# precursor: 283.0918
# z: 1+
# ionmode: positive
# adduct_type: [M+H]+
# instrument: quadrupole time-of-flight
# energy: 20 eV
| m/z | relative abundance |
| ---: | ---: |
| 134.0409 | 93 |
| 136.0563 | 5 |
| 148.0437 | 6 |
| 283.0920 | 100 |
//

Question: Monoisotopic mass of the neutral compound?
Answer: 282.0838
Question: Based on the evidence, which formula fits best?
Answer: C13H15FN2O2S
Question: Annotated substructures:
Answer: sulfone; tertiary amine; nitrile; benzene ring; aryl fluoride
Question: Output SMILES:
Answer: N#Cc1cc(F)ccc1CN1CCCS(=O)(=O)CC1
